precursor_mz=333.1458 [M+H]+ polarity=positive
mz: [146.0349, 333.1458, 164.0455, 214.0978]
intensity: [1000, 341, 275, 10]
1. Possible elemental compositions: C18H16N6O (-0.1 ppm), C14H21FN2O6 (+0.5 ppm), C20H19F3O (-0.8 ppm), C10H18ClFN10 (-1.0 ppm), C15H25FN2OS2 (-2.1 ppm); 30 CHNOPSFCl formulas within 5 ppm
2. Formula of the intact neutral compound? C18H16N6O
3. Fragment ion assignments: 146.0349 C7H4N3O+
4. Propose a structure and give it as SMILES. Cc1cc(C)n(-c2cccc(NC(=O)c3cnn4cccnc34)c2)n1
5. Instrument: Orbitrap ID-X
6. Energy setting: NCE 20%
